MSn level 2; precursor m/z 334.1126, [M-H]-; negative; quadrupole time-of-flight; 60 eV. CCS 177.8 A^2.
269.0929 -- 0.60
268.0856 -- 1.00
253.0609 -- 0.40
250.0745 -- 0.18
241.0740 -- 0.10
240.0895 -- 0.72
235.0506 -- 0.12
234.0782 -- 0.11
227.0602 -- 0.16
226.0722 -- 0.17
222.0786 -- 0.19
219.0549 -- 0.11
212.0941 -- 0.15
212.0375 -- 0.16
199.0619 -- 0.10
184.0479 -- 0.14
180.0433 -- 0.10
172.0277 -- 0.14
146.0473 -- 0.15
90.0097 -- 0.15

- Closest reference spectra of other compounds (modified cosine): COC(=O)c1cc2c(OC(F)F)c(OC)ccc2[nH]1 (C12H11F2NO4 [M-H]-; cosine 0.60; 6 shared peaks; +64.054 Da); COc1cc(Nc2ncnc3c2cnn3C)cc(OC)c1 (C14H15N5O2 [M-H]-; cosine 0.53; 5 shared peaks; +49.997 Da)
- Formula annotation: C15H15F2N5O2
- Product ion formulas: 269.0929 C13H11N5O2-, 268.0856 C13H10N5O2-, 240.0895 C12H10N5O-, 222.0786 C12H8N5-, 146.0473 C6H4N5-
- What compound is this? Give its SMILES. COc1cc(Nc2nc(C)nc3c2cnn3C)ccc1OC(F)F
